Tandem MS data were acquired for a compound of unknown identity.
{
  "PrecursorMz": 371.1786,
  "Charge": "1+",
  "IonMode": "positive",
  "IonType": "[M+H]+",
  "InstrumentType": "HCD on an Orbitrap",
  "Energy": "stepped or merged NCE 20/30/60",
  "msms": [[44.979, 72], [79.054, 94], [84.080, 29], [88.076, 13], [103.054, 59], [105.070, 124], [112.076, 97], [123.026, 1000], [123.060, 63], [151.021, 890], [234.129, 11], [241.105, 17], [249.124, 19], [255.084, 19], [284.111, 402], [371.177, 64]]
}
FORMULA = C21H26N2O2S
SMILES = Cc1cccc(C(CNC(=O)c2sccc2C2CC2)N2CCOCC2)c1
